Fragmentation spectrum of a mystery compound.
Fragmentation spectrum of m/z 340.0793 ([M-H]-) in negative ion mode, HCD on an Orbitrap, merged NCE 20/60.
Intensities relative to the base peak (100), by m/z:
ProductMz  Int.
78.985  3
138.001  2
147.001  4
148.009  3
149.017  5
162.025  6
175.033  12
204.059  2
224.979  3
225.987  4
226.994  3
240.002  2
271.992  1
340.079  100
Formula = C14H19N3O3S2
Smiles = c1(NCCN2CCOCC2)nc2c(S(C)(=O)=O)cccc2s1
